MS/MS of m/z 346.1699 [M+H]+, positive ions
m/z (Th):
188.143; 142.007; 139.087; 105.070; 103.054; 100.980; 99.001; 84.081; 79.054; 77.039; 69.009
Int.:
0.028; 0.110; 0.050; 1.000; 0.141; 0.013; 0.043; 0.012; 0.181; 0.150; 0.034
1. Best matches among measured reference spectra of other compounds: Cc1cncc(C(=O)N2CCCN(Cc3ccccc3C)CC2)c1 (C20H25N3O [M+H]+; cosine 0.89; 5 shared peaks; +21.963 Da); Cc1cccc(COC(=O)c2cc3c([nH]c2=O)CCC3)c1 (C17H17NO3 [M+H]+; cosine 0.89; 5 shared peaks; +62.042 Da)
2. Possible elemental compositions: C18H29Cl2NO (0.0 ppm), C17H23N5OS (+0.8 ppm), C14H24FN5O2S (-2.5 ppm), C15H30Cl2FNO2 (-3.3 ppm); 46 CHNOPSFCl formulas within 10 ppm
3. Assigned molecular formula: C17H23N5OS
4. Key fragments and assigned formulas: 105.070 C8H9+, 79.054 C6H7+, 77.039 C6H5+
5. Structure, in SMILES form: Cc1nnc(NC(=O)NC2CCN(CCc3ccccc3)CC2)s1
6. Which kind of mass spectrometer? Bruker timsTOF Pro 2
7. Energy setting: 60 eV
8. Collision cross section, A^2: 179.9
